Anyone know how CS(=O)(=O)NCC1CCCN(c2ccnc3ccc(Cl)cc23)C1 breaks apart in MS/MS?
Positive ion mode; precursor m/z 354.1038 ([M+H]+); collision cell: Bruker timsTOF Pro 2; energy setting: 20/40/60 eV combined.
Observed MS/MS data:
| m/z | Height | Ion |
| ----- | ----- | ----- |
| 156.0686 | 3 | C10H8N2+ |
| 163.0189 | 2 |  |
| 164.0259 | 2 | C9H7ClN+ |
| 177.0343 | 2 |  |
| 178.0331 | 3 |  |
| 179.0375 | 7 | C9H8ClN2+ |
| 191.0379 | 25 | C10H8ClN2+ |
| 203.0379 | 2 | C11H8ClN2+ |
| 205.0502 | 6 |  |
| 217.0535 | 7 | C12H10ClN2+ |
| 245.0846 | 50 | C14H14ClN2+ |
| 274.1113 | 4 | C15H17ClN3+ |
| 354.1048 | 100 | C16H21ClN3O2S+ |
CCS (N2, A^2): 175.4
